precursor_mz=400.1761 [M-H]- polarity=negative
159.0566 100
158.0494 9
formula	C23H23N5O2
fragments	159.0566 C9H7N2O-
smiles	Cc1cccc2c(=O)n(CCC(=O)Nc3ccc4nc(N(C)C)ccc4c3)cnc12
instrument	Bruker timsTOF Pro 2
collision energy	60 eV
ccs	209.4
